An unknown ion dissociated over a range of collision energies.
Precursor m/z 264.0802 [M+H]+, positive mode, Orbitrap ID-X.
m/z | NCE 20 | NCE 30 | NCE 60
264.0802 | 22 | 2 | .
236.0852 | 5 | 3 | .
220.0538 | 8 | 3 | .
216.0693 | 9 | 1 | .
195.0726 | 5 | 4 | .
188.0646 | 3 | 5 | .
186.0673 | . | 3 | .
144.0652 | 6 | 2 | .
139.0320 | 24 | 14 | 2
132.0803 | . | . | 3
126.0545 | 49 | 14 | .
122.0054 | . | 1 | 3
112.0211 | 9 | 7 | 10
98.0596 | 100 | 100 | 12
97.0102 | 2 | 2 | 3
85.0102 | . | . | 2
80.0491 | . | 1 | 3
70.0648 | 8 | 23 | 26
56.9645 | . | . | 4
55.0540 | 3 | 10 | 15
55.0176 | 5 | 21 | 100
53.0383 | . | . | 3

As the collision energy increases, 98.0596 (C5H8NO+) gives way to 55.0176 (C3H3O+) as the dominant ion.
{"fragments": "139.0320 C6H7N2S+, 98.0596 C5H8NO+, 70.0648 C4H8N+, 55.0540 C4H7+, 55.0176 C3H3O+", "formula": "C12H13N3O2S", "smiles": "Cc1ccsc1-c1noc(C2CCC(=O)NC2)n1"}
